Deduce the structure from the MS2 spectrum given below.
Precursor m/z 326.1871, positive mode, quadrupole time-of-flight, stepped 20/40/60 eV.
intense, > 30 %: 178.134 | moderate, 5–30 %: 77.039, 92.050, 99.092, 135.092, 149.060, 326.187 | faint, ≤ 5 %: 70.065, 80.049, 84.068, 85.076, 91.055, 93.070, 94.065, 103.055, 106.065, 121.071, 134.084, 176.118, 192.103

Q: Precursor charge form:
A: [M+H]+
Q: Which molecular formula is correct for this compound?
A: C19H23N3O2
Q: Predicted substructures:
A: amide; phenol; tertiary amine; benzene ring; pyridine; piperazine
Q: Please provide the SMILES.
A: CCc1ccc(O)c(C(=O)N2CCN(Cc3ccccn3)CC2)c1
Q: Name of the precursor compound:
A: 4-ethyl-2-{4-[(pyridin-2-yl)methyl]piperazine-1-carbonyl}phenol
